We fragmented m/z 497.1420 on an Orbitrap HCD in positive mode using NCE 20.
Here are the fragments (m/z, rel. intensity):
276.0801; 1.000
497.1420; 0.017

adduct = [M+H]+
formula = C23H24N6O3S2
fragments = 276.0801 C13H14N3O2S+
smiles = COc1ccc(-c2nnc(SCC(=O)CSc3nnc(-c4ccc(OC)cc4)n3C)n2C)cc1
